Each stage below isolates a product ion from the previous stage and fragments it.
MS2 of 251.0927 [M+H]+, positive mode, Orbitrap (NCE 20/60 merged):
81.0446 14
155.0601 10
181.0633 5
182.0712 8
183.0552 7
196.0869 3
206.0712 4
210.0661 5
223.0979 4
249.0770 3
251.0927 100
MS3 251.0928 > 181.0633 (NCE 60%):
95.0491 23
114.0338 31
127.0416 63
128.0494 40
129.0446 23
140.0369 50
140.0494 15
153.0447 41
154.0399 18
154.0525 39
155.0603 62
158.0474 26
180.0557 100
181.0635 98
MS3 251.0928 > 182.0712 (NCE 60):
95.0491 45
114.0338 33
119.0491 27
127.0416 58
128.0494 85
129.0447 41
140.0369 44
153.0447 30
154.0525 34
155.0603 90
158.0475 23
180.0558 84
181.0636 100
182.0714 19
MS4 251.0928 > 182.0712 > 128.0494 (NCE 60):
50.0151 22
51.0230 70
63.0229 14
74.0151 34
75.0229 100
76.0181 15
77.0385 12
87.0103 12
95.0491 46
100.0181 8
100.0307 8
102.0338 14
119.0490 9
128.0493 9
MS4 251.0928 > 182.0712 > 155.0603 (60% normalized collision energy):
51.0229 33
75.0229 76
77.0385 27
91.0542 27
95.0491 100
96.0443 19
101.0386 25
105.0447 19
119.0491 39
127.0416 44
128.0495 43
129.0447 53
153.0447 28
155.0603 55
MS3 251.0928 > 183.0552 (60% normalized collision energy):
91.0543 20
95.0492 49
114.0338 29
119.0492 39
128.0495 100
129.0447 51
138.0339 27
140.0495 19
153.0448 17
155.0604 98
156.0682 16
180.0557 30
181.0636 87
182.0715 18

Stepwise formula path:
C14H11N4O+ -(C3H4NO)-> C11H7N3+
C14H11N4O+ -(C3H3NO)-> C11H8N3+ -(C2H2N2)-> C9H6N+
C14H11N4O+ -(C3H3NO)-> C11H8N3+ -(CHN)-> C10H7N2+
formula: C14H10N4O
class: Bipyridines and oligopyridines
smiles: Cc1[nH]c(=O)c(C#N)cc1-c1ccc2nccn2c1
name: Olprinone
